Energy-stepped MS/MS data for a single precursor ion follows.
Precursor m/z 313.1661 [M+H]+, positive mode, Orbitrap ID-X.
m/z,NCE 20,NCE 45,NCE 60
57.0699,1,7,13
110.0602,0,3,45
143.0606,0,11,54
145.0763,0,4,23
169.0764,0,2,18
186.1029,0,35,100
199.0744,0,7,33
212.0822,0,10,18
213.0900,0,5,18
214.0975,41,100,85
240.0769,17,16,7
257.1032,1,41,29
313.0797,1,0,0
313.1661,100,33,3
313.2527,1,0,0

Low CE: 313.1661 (C17H21N4O2+) most intense. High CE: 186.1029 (C11H12N3+) most intense.
fragments: 257.1032 C13H13N4O2+, 240.0769 C13H10N3O2+, 214.0975 C12H12N3O+, 212.0822 C12H10N3O+, 186.1029 C11H12N3+, 57.0699 C4H9+
formula: C17H20N4O2
smiles: CC(CC)NC(=O)c1cc2c(=O)n3cccc(C)c3nc2n1C
